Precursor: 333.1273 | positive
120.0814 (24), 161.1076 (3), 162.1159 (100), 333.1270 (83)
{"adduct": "[M+H]+", "formula": "C17H20N2O3S", "fragments": "162.1159 C10H14N2+, 120.0814 C8H10N+", "groups": "methoxy, aniline nitrogen, sulfonamide, benzene ring, piperazine", "smiles": "COc1cccc(S(=O)(=O)N2CCN(c3ccccc3)CC2)c1", "instrument": "Bruker timsTOF Pro 2", "collision_energy": "20 eV", "ccs": "175.9"}
